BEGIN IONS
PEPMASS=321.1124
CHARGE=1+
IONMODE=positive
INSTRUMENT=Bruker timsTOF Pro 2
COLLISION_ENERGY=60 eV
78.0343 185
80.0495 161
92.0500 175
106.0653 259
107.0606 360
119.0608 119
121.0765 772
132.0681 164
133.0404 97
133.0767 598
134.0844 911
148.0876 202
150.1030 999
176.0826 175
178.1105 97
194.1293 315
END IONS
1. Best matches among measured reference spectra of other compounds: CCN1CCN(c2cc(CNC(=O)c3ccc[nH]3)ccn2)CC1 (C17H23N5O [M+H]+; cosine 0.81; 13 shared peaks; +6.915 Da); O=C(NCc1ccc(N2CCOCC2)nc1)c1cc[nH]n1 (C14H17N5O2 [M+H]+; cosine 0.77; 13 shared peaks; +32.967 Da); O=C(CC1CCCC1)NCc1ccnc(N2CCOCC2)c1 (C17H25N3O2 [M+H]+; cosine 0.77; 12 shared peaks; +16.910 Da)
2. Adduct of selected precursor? [M+H]+
3. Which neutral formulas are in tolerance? C10H20ClF3N4S (+0.6 ppm), C13H13F5N4 (-2.9 ppm), C15H17ClN4O2 (+3.5 ppm), C10H22FO8P (+4.7 ppm), C15H16F4O3 (+4.9 ppm); 69 CHNOPSFCl formulas within 10 ppm
4. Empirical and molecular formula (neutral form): C15H17ClN4O2
5. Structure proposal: O=C(NCc1ccc(N2CCOCC2)nc1)c1cc(Cl)c[nH]1
